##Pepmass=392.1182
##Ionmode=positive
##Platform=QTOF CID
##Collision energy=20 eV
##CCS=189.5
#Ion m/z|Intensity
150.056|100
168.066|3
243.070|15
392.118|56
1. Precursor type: [M+H]+
2. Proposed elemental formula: C19H19ClFN3O3
3. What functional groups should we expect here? amide, benzene ring, pyridine, piperazine, aryl fluoride, aryl chloride
4. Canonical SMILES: CCc1c[nH]c(=O)c(C(=O)N2CCN(C(=O)c3c(F)cccc3Cl)CC2)c1
5. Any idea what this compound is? 3-[4-(2-chloro-6-fluorobenzoyl)piperazine-1-carbonyl]-5-ethyl-1,2-dihydropyridin-2-one
